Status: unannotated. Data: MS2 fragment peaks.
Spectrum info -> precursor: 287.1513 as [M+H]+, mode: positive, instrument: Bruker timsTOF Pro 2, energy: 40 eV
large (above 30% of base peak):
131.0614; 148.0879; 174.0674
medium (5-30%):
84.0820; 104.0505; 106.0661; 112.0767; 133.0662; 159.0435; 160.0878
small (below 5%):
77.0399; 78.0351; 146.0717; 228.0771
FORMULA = C15H18N4O2
SMILES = CCc1cccnc1-c1noc(C2(C(=O)NC)CCC2)n1
